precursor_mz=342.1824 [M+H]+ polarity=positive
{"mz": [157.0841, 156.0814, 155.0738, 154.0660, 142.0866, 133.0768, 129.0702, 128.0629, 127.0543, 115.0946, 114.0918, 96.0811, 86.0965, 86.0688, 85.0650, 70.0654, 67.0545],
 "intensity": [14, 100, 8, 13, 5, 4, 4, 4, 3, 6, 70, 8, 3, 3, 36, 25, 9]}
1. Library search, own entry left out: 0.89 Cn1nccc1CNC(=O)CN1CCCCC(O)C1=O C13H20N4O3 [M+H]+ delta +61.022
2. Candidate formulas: C19H23N3O3 (+3.5 ppm), C14H24ClN7O (+6.0 ppm), C14H23F4N3O2 (+7.3 ppm); 41 CHNOPSFCl formulas within 10 ppm
3. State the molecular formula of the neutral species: C19H23N3O3
4. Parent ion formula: C19H24N3O3+
5. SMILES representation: O=C(CN1CCCCC(O)C1=O)NCCc1cccc2cccnc12
6. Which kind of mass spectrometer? Bruker timsTOF Pro 2
7. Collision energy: 60 eV
8. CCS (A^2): 183.6
